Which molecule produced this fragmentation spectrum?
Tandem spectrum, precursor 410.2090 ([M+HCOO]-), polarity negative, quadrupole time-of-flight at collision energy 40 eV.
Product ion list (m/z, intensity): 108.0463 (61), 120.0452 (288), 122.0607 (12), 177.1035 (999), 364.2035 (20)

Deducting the [M+HCOO]- adduct from the precursor gives 410.2090 - 44.9982 = 365.2108 Da.
Formula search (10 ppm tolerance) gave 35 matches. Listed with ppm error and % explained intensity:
C15H27N9S -0.6 ppm, 100%
C22H27N3O2 +1.3 ppm, 100%
C17H28ClN7 +3.6 ppm, 100%
C20H26F3N3 +8.0 ppm, 100%
C18H23N9 +8.6 ppm, 100%
C22H27N3O2 and C18H23N9 explain the fragments about equally well. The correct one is C22H27N3O2 (+1.3 ppm, RDBE 11).
How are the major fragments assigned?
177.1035 C10H13N2O-, loss of C13H15NO3
120.0452 C7H6NO-, loss of C16H22N2O3
108.0463 C6H6NO-, loss of C17H22N2O3
Observed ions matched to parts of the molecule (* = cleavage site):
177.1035 *N1CCN(c2cccc(O)c2)CC1
108.0463 *N(*)c1cccc(O)c1
Correct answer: O=C(NCC1CC(c2ccccc2)C1)N1CCN(c2cccc(O)c2)CC1 with formula C22H27N3O2
